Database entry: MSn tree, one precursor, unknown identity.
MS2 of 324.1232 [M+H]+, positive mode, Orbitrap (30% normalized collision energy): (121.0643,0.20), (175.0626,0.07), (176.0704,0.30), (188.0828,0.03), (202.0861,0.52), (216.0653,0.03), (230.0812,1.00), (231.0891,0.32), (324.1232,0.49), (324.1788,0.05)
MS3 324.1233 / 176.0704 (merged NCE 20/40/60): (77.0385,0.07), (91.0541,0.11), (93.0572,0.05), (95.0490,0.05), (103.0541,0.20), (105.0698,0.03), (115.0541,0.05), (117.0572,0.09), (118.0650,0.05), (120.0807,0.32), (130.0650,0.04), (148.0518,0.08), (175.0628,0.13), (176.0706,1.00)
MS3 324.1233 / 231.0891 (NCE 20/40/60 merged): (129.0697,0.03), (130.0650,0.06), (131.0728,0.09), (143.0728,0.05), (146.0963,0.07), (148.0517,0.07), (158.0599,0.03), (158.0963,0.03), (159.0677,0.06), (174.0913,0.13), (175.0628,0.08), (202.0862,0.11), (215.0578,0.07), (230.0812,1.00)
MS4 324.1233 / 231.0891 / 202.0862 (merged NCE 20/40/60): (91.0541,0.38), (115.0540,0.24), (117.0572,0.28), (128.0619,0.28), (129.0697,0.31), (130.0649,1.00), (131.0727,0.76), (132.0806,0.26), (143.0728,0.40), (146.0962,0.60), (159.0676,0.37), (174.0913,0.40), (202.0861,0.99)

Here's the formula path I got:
C19H18NO4+, minus C9H8O2 gives C10H10NO2+
C19H18NO4+, minus C6H5O gives C13H13NO3+, minus CHO gives C12H12NO2+
FORMULA: C19H17NO4
SMILES: Cc1cc(=O)oc2cc(NC(=O)C(C)Oc3ccccc3)ccc12
